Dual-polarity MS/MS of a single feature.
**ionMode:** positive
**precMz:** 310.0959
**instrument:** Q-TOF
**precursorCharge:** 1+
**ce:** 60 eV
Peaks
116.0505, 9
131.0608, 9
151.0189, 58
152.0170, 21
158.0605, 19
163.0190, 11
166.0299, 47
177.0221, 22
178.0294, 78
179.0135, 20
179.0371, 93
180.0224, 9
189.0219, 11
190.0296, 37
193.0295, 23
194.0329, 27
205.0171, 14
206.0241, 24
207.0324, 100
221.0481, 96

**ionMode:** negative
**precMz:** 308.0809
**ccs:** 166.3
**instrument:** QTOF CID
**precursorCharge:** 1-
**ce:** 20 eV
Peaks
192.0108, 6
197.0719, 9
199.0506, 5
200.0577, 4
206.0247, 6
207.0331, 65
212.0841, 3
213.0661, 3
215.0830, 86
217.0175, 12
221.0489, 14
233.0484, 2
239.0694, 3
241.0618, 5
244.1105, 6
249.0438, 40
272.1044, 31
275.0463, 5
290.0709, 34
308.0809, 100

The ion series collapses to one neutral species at 309.0886 from 310.0959 as [M+H]+; 309.0882 from 308.0809 as [M-H]-.
Q: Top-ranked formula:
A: C14H16ClN3O3
Q: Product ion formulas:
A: from the [M-H]- precursor, 290.0709 C14H13ClN3O2-, 272.1044 C14H14N3O3-, 249.0438 C12H10ClN2O2-, 215.0830 C12H11N2O2-, 207.0331 C10H8ClN2O-
Q: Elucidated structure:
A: CNC(=O)C(O)CNc1c(Cl)cnc2ccc(OC)cc12
